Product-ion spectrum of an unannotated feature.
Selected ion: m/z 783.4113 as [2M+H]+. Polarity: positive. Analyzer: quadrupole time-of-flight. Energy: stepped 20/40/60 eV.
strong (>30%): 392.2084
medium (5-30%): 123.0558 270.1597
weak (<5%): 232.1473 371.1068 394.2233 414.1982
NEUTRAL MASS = 391.2008
PRECURSOR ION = C44H51N10O4+
FRAGMENTS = 392.2084 C22H26N5O2+; 270.1597 C16H20N3O+; 123.0558 C6H7N2O+
FORMULA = C22H25N5O2
GROUPS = amide, benzene ring, pyrrolidine, imidazole
SMILES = CCc1nc(C(=O)N2CC3CCCC3(c3nc(Cc4ccccc4)no3)C2)c[nH]1
